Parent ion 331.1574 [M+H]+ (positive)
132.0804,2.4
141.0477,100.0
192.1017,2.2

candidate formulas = C9H21ClF2N8O (+1.9 ppm), C17H22N4OS (-4.0 ppm), C17H28ClO2P (-4.3 ppm); 26 CHNOPSFCl formulas within 5 ppm
formula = C17H22N4OS
fragments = 141.0477 C6H9N2S+
rdbe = 9
smiles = CNC(=O)C1Cc2ccccc2CN1Cc1cnc(N(C)C)s1
instrument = Orbitrap ID-X
collision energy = 30% (normalized)
